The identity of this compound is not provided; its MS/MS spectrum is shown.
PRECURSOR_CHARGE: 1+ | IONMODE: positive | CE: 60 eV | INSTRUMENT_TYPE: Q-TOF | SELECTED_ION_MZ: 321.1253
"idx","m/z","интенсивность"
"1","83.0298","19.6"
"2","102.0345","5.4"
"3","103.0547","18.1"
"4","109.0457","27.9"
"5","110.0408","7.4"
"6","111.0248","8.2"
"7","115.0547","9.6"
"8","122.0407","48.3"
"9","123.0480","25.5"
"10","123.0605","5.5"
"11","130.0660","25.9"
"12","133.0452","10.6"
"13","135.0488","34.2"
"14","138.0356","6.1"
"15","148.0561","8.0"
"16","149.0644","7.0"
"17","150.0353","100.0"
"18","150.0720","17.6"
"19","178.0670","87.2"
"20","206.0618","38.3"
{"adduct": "[M+H]+", "neutral_mass": "320.1172", "precursor_ion": "C16H18FN2O4+", "fragments": "178.0670 C10H9FNO+, 150.0353 C8H5FNO+, 122.0407 C7H5FN+", "formula": "C16H17FN2O4", "rdbe": "9", "groups": "carboxylic acid, amide, lactam, benzene ring, aryl fluoride", "smiles": "O=C(NC1(C(=O)O)CCC1)c1cc(N2CCCC2=O)ccc1F"}
